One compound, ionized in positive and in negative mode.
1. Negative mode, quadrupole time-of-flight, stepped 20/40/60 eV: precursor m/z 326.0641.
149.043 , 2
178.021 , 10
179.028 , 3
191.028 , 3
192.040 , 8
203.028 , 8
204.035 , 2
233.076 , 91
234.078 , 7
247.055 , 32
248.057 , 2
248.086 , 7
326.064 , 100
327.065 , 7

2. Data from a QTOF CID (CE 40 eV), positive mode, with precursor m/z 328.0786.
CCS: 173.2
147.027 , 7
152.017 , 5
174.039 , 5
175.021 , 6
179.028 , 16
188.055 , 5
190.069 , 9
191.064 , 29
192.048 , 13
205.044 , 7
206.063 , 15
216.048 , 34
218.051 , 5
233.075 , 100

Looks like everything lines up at 327.0714 from 326.0641 as [M-H]-, 327.0713 from 328.0786 as [M+H]+ neutral.
Q: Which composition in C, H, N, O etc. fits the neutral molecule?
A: C13H17N3O3S2
Q: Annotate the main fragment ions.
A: from the [M-H]- precursor, 233.076 C12H13N2OS-, 203.028 C10H7N2OS-, 178.021 C8H6N2OS-
Q: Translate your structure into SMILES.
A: CNS(=O)(=O)Cc1nc2sc3c(c2c(=O)[nH]1)CCCCC3
